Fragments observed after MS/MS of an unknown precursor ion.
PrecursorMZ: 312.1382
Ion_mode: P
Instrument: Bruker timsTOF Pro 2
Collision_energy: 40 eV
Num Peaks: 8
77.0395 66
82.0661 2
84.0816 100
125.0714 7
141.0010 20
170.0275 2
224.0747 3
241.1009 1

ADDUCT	[M+H]+
NEUTRAL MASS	311.1304
FRAGMENTS	224.0747 C11H14NO2S+; 141.0010 C6H5O2S+; 125.0714 C6H9N2O+; 84.0816 C5H10N+; 77.0395 C6H5+
DIAGNOSTIC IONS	84.0816 = tetrahydropyridinium (piperidine type); 77.0395 = phenyl
FORMULA	C14H21N3O3S
GROUPS	sulfonamide; urea; benzene ring; piperidine
SMILES	CCNC(=O)N1CCCC(NS(=O)(=O)c2ccccc2)C1
